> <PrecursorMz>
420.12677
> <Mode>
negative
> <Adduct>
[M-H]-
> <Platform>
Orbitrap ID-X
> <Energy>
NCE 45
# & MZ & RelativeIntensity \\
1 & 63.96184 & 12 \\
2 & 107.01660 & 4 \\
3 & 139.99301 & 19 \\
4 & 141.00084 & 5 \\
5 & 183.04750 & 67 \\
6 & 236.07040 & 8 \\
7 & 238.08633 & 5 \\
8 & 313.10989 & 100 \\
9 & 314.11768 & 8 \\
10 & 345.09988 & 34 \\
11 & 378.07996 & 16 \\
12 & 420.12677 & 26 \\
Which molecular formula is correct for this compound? C24H23NO4S
Proposed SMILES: Cc1ccc(NC(=O)c2ccc(S(=O)(=O)C(C)C)cc2)c(C(=O)c2ccccc2)c1
